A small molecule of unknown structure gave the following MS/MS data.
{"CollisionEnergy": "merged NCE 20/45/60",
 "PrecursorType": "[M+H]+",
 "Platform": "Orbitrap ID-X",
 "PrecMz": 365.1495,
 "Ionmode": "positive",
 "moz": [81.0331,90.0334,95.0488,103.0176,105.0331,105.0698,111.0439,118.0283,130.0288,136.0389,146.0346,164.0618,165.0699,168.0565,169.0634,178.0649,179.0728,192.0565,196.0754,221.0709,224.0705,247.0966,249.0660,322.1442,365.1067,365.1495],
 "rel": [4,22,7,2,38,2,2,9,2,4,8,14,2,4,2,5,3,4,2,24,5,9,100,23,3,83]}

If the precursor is [M+H]+, then M = 365.1495 - 1.0073 = 364.1422 Da.
For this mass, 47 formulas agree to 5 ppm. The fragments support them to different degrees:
C21H20N2O4 -0.2 ppm, 97%
C12H22FN6O4P -0.5 ppm, 96%
C11H18F2N8O4 +0.9 ppm, 96%
Rather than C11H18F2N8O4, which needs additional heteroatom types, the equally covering C21H20N2O4 is selected (-0.2 ppm, RDBE 13).
Assign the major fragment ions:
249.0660 C15H9N2O2+, loss of C6H12O2
221.0709 C14H9N2O+, loss of C7H12O3
168.0565 C12H8O+, loss of C9H13N2O3
105.0331 C7H5O+, loss of C14H16N2O3; benzoyl
95.0488 C6H7O+, loss of C15H14N2O3
81.0331 C5H5O+, loss of C16H16N2O3
It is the C21H20N2O4 compound drawn as C(=O)(COC(=O)c1cccc(-c2nnc(-c3ccccc3)o2)c1)C(C)(C)C.
